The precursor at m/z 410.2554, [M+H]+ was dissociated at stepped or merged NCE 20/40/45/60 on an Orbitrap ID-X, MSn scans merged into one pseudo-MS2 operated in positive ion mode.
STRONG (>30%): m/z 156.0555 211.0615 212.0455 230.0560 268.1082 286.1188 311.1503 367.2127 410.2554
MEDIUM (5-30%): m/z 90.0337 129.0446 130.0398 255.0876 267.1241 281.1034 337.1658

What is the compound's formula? C23H31N5O2. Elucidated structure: CC(C)CN1CCN(C(=O)c2cc3c(=O)n(CC(C)C)c4ccccc4n3n2)CC1. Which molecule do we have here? 5-(2-METHYLPROPYL)-2-[4-(2-METHYLPROPYL)PIPERAZINE-1-CARBONYL]-4H,5H-PYRAZOLO[1,5-A]QUINOXALIN-4-ONE.
